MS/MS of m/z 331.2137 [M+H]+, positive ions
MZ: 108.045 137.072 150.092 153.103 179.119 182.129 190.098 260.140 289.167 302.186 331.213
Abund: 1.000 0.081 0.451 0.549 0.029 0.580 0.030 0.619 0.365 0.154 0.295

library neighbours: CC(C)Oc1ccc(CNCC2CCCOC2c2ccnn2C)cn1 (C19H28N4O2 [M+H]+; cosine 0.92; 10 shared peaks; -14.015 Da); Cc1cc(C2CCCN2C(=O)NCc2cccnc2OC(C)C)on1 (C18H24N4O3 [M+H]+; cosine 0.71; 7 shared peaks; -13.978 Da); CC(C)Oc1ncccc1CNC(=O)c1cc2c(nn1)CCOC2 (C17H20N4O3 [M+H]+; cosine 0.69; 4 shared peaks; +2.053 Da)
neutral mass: 330.2056
formula: C18H26N4O2
fragments: 182.129 C9H16N3O+; 153.103 C8H13N2O+; 108.045 C6H6NO+
smiles: CC(C)Oc1ccc(CNCC2CCOC2c2ccnn2C)cn1
instrument: Bruker timsTOF Pro 2
collision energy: 20 eV
ccs: 176.3
